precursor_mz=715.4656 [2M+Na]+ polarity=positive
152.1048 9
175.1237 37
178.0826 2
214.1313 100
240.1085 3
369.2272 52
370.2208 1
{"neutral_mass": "346.2369", "formula": "C19H30N4O2", "fragments": "369.2272 C19H30N4NaO2+, 214.1313 C11H17N3Na+, 175.1237 C11H15N2+", "smiles": "COCC1(CNC(=O)NCc2ccc(C)nc2N2CCCC2)CCC1", "name": "3-{[1-(methoxymethyl)cyclobutyl]methyl}-1-{[6-methyl-2-(pyrrolidin-1-yl)pyridin-3-yl]methyl}urea", "instrument": "Bruker timsTOF Pro 2", "collision_energy": "60 eV", "ccs": "271.1"}
